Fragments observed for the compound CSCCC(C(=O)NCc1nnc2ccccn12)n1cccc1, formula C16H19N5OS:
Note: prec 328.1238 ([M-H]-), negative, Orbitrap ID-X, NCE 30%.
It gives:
46.9955, 100 (CH3S-); 173.0460, 88 (C8H5N4O-); 280.1194, 53 (C15H14N5O-); 66.0343, 34 (C4H4N-); 118.0404, 22 (C6H4N3-); 328.1228, 16 (C16H18N5OS-); 106.0655, 10 (C7H8N-); 213.0770, 9 (C11H9N4O-); 41.9980, 8 (CNO-); 94.0292, 4; 145.0509, 4 (C7H5N4-); 172.0383, 3; 183.0666, 3 (C10H7N4-); 250.1086, 3 (C14H12N5-)
